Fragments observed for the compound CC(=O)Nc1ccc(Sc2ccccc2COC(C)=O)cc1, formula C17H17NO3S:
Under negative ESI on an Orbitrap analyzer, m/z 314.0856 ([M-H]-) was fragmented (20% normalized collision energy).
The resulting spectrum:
- m (5-30%): 59.0133 150.0553
- s (30-100%): 314.0850 272.0743
